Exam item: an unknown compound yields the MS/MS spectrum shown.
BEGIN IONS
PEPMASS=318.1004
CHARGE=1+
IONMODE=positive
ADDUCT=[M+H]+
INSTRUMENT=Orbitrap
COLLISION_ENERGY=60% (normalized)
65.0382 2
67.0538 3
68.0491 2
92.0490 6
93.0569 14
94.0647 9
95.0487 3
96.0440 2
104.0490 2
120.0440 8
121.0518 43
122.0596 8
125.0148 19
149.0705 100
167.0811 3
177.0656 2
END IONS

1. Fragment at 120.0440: C7H6NO+
2. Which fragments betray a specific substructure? 125.0148 = chlorobenzyl
3. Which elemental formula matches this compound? C16H16ClN3O2
4. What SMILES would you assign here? O=C(Cn1nc(C2CC2)ccc1=O)NCc1ccc(Cl)cc1
